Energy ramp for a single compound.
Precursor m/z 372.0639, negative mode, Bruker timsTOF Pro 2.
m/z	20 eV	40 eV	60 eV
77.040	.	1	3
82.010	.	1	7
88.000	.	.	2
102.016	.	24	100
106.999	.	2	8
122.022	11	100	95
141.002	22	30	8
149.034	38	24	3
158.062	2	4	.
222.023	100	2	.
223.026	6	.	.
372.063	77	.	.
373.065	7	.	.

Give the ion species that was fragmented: [M-H]-. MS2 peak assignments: 222.023 C10H8NO3S-, 149.034 C5H4F3N2-, 141.002 C6H5O2S-. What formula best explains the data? C15H14F3N3O3S. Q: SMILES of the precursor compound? Cn1ncc(C(F)(F)F)c1C(=O)NC1CCS(=O)(=O)c2ccccc21.
